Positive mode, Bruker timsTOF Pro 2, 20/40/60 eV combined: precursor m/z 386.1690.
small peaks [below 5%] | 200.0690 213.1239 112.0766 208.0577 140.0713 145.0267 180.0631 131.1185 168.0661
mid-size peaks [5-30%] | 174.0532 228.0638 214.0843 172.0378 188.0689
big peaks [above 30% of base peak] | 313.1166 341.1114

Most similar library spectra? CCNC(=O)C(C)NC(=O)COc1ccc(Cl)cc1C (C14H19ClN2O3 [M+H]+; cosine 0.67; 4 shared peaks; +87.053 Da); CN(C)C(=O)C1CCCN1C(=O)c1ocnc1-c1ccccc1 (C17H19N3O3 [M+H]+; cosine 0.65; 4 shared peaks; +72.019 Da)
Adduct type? [M+H]+
Anyone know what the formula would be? C18H22F3N3O3
Main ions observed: 341.1114 C16H16F3N2O3+, 313.1166 C15H16F3N2O2+, 228.0638 C11H9F3NO+, 214.0843 C11H11F3N+, 174.0532 C8H7F3N+
What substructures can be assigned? amide, lactam, benzene ring, trifluoromethyl
Predicted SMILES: CCNC(=O)CN(CC)C(=O)C1CC(=O)N(c2cccc(C(F)(F)F)c2)C1
